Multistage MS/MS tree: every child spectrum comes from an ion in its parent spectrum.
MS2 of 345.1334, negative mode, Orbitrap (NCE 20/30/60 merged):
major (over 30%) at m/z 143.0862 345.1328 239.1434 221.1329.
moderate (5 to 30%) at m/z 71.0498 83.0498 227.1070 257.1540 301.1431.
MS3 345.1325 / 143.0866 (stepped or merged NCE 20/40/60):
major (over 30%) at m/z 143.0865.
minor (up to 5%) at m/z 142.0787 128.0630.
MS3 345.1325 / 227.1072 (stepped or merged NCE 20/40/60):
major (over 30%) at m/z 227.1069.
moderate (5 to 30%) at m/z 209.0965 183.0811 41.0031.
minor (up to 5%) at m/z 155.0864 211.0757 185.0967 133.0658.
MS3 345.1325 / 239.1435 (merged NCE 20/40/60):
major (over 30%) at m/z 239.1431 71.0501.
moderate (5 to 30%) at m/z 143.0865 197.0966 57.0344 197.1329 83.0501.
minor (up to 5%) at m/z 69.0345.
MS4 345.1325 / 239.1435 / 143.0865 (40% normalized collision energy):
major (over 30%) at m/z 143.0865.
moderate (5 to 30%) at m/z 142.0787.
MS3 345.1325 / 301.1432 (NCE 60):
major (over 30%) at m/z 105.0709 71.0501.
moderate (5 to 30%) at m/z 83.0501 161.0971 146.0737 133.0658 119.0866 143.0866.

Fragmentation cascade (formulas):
C19H21O6-, minus C8H10O6 gives C11H11-
C19H21O6-, minus C4H6O4 gives C15H15O2-
C19H21O6-, minus C2H2O5 gives C17H19O-, minus C6H8O gives C11H11-
C19H21O6-, minus CO2 gives C18H21O4-
adduct	[M-H]-
formula	C19H22O6
name	Gibberellins
smiles	C123C=CC(O)C(C)(C(=O)O1)C2C(C(=O)O)C12CC(=C)C(O)(CCC13)C2
